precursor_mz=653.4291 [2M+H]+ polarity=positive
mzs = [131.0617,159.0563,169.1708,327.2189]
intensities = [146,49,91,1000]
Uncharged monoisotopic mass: 326.2107. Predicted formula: C19H26N4O. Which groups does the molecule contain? amide, secondary amine, pyridine, piperidine, pyrazole. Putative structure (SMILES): O=C(Cc1cnn2ccccc12)N1CCCC(C2CCNCC2)C1. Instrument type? Bruker timsTOF Pro 2. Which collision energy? 60 eV. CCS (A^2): 244.4.
